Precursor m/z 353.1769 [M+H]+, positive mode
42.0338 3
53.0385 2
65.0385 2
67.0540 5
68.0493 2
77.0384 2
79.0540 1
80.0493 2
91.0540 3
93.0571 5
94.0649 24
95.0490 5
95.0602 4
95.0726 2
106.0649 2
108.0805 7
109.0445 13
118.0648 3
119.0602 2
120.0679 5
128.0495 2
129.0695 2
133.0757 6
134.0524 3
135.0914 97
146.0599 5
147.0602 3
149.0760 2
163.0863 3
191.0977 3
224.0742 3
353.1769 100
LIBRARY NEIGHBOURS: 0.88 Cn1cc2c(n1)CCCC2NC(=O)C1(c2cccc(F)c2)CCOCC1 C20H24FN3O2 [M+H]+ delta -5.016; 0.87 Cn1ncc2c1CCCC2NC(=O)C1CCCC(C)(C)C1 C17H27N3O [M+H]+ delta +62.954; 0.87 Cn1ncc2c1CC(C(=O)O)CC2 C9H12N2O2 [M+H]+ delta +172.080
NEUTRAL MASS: 352.1699
FORMULA: C20H21FN4O
DIAGNOSTIC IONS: 109.0445 = fluorobenzyl
SMILES: Cc1ccc(F)cc1C1(c2noc(C3CCc4cnn(C)c4C3)n2)CC1
INSTRUMENT: Orbitrap ID-X, MSn scans merged into one pseudo-MS2
COLLISION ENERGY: NCE 15/20/40/45/60 merged
